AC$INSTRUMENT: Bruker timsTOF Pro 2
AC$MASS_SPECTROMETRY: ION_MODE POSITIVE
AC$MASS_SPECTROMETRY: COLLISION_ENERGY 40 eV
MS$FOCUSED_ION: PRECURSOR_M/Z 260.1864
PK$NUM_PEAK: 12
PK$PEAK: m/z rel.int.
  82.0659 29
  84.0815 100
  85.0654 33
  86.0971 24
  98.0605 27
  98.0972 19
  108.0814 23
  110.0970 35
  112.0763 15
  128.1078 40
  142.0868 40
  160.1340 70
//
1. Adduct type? [M+H]+
2. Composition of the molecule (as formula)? C13H25NO4
3. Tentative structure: COCC1CN(C(=O)CC(C)(C)O)CC(C)(C)O1
